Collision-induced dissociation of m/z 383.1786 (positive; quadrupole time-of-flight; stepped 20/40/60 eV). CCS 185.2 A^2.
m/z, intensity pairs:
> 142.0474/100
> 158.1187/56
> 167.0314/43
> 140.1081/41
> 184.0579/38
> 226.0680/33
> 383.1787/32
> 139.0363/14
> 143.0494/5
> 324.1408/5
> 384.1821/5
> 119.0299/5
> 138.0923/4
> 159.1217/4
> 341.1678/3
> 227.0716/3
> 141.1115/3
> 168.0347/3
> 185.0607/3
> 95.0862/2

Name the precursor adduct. [M+H]+. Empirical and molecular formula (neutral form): C19H24F2N2O4. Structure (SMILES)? CC(=O)NC(CC(=O)N1CCCCC1CCC(=O)O)c1c(F)cccc1F.
